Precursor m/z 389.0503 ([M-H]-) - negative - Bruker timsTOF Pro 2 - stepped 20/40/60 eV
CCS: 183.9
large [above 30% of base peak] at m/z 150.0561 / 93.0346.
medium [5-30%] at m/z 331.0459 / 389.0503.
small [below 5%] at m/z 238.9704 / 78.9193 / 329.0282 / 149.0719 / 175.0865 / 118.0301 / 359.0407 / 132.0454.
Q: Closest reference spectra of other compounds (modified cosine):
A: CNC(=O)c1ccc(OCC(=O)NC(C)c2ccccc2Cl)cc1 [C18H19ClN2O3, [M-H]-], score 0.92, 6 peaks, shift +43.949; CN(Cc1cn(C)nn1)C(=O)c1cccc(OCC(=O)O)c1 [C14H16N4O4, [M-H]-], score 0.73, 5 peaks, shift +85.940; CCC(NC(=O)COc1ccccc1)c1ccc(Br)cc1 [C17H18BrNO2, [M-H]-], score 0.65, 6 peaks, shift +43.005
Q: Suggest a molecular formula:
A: C18H19BrN2O3
Q: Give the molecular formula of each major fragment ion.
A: 331.0459 C16H16BrN2O-, 238.9704 C10H8BrO2-, 150.0561 C8H8NO2-, 93.0346 C6H5O-, 78.9193 Br-
Q: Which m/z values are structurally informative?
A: 78.9193 = bromide
Q: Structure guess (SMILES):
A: CNC(=O)c1ccc(OCC(=O)NC(C)c2ccc(Br)cc2)cc1
